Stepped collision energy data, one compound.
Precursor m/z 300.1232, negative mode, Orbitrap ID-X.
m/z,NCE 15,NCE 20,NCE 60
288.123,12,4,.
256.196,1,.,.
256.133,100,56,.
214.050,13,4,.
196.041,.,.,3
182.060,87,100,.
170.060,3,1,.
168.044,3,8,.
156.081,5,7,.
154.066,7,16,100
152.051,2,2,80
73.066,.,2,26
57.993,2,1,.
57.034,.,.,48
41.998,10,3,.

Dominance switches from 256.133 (C16H18NO2-) to 154.066 (C11H8N-) across the collision energy range.
ADDUCT	[M-H]-
FRAGMENTS	288.123 C16H18NO4-, 256.133 C16H18NO2-, 214.050 C12H8NO3-, 182.060 C12H8NO-, 154.066 C11H8N-, 152.051 C11H6N-, 73.066 C4H9O-, 57.034 C3H5O-
FORMULA	C17H19NO4
SMILES	C(=O)(O)C(NC(=O)OC(C)(C)C)c1ccc2ccccc2c1
